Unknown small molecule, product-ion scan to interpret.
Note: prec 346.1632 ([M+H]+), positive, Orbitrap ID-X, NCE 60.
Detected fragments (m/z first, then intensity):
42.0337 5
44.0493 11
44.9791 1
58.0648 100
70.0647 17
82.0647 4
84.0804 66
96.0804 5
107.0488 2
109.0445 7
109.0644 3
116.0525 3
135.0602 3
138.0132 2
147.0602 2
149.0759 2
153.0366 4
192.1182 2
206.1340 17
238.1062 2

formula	C20H24FNOS
smiles	COc1ccc(SCC2CN(C)CCC2c2ccc(F)cc2)cc1
